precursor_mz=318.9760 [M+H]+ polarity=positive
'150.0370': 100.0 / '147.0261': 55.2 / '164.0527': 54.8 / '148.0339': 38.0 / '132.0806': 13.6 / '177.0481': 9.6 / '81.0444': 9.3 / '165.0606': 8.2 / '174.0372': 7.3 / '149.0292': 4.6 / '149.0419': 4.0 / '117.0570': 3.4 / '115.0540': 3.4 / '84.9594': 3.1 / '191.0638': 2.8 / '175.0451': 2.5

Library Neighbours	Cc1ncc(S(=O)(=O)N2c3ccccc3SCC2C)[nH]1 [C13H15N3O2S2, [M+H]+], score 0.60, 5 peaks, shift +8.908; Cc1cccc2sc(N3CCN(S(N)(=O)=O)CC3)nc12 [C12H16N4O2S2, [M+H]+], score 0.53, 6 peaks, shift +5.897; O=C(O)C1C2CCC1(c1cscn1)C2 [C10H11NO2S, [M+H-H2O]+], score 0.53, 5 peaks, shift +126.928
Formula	C10H11IN2S
Fragments	177.0481 C9H9N2S+; 174.0372 C10H8NS+; 165.0606 C9H11NS+; 164.0527 C9H10NS+; 150.0370 C8H8NS+; 148.0339 C9H8S+; 147.0261 C9H7S+; 81.0444 C4H5N2+
Groups	thiophene
Smiles	Cc1sc(C)c(C2C=CNC=N2)c1I
Name	6-(4-iodo-2,5-dimethyl-3-thienyl)-1,6-dihydropyrimidine
Instrument	Orbitrap ID-X
Collision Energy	60% (normalized)
